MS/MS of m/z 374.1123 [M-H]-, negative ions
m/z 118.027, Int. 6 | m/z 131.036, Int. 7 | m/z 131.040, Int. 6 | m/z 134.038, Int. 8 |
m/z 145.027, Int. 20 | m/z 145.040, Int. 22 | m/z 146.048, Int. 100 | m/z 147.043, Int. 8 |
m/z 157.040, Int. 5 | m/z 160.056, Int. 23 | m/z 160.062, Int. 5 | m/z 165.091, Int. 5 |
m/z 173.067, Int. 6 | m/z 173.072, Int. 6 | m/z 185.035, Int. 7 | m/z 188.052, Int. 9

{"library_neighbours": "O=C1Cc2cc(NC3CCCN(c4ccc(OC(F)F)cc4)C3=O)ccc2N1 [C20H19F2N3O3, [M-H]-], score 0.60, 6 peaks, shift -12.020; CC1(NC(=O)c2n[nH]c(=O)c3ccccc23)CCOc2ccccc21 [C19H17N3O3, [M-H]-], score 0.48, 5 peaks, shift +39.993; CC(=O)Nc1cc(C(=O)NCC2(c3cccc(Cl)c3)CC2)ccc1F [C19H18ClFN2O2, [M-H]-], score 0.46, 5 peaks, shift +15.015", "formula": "C19H16F3N3O2", "precursor_ion": "C19H15F3N3O2-", "fragments": "188.052 C11H7FNO-, 147.043 C7H6F3-, 146.048 C8H6N2O-, 145.040 C8H5N2O-, 145.027 C7H4F3-", "smiles": "O=C1Cc2cc(NC3CCN(c4ccccc4C(F)(F)F)C3=O)ccc2N1", "instrument": "Bruker timsTOF Pro 2", "collision_energy": "60 eV", "ccs": "197.8"}
